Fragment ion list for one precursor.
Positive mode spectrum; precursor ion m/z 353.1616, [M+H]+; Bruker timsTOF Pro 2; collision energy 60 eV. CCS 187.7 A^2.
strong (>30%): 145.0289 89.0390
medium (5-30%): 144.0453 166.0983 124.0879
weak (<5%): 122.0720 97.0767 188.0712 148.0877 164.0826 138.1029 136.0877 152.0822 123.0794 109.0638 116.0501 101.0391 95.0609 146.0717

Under [M+H]+, neutral M equals 353.1616 - 1.0073 = 352.1543 Da.
Formula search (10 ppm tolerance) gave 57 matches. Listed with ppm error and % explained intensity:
C12H20N10OS +0.3 ppm, 100%
C16H21FN4O4 -1.0 ppm, 100%
C19H20N4O3 +2.2 ppm, 100%
C17H25N2O4P -2.5 ppm, 100%
Tie-break: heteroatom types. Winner C19H20N4O3 (+2.2 ppm, RDBE 12); runner-up C12H20N10OS needs more element kinds.
Annotated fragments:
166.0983 C8H12N3O+, loss of C11H9NO2
145.0289 C9H5O2+, loss of C10H16N4O
144.0453 C9H6NO+, loss of C10H15N3O2
124.0879 C6H10N3+, loss of C13H11NO3
122.0720 C6H8N3+, loss of C13H13NO3
89.0390 C7H5+, loss of C12H16N4O3
Assigned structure CN(C)c1nccc(C2CN(C(=O)c3cc4ccccc4o3)CCO2)n1; molecular formula C19H20N4O3.
